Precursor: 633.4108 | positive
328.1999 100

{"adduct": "[2M+Na]+", "neutral_mass": "305.2103", "formula": "C17H27N3O2", "instrument": "Bruker timsTOF Pro 2", "collision_energy": "40 eV", "ccs": "259.9"}
